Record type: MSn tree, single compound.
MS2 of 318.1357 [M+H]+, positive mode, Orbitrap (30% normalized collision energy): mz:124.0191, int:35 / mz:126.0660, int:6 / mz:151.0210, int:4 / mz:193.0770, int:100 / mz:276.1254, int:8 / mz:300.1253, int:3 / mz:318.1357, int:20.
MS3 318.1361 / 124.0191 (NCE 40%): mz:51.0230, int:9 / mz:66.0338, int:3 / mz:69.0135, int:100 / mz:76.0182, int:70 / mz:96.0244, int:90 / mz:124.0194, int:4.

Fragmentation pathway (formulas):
C15H17FN5O2+, minus C9H14N4O gives C6H3FNO+
1. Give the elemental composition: C15H16FN5O2
2. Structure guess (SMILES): CC(=O)Nc1cnn(C2CCN(C(=O)c3ccncc3F)C2)c1
3. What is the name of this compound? N-{1-[1-(3-fluoropyridine-4-carbonyl)pyrrolidin-3-yl]-1H-pyrazol-4-yl}acetamide
